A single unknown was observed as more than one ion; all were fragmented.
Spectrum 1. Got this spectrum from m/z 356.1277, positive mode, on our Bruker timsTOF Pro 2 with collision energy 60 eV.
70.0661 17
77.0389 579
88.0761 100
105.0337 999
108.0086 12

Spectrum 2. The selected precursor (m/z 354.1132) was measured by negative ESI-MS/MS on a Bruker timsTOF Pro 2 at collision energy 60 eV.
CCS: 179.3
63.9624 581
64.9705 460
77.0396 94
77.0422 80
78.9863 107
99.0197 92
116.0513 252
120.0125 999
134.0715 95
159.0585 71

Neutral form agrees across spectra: 355.1204 from 356.1277 as [M+H]+; 355.1205 from 354.1132 as [M-H]-.
{"formula": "C15H21N3O5S", "fragments": "from the [M+H]+ precursor, 105.0337 C7H5O+; 88.0761 C4H10NO+; 77.0389 C6H5+", "name": "N-[2-(morpholine-4-sulfonyl)ethyl]-2-(phenylformamido)acetamide", "smiles": "C(CNC(=O)CNC(=O)c1ccccc1)S(=O)(=O)N1CCOCC1"}
